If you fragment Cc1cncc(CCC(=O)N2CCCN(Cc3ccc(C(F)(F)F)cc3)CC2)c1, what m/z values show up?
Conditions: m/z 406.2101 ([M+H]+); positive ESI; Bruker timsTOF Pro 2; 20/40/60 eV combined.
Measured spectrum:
major at m/z 159.042, 406.211.
moderate at m/z 120.082, 148.076, 205.135, 259.143.
minor at m/z 106.066, 109.046, 188.069, 202.085, 216.100, 231.111, 363.169.
